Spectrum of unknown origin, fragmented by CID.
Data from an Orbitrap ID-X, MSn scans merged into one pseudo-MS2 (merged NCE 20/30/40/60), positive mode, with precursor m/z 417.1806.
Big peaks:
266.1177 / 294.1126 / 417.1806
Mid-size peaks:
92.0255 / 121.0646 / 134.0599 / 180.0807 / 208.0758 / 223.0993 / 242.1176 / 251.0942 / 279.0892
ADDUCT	[M+H]+
FORMULA	C25H24N2O4
SMILES	c1ccc(C2C=C(Nc3ccc(OC)cc3)C(=O)N2c2ccc(OC)cc2)cc1OC
